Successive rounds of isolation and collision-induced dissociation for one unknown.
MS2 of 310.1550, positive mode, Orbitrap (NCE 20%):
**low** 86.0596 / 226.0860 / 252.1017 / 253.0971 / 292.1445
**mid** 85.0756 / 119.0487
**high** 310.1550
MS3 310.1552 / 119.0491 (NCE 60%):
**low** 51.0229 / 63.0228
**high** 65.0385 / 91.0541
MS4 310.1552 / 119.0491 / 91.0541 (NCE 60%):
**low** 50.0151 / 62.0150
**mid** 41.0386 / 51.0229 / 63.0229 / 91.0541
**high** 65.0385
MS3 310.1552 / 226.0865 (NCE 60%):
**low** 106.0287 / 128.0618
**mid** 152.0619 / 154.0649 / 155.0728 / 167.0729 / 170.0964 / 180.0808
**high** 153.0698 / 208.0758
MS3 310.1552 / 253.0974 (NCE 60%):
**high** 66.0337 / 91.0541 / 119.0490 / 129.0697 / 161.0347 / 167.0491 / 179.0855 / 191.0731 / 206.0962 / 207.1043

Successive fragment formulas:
C18H20N3O2+, minus C4H8N2 gives C14H12NO2+
C18H20N3O2+, minus C3H7N gives C15H13N2O2+
Adduct: [M+H]+
Formula: C18H19N3O2
Smiles: Cc1ccc(-c2cc(N3CCN(C)CC3)c(C#N)c(=O)o2)cc1
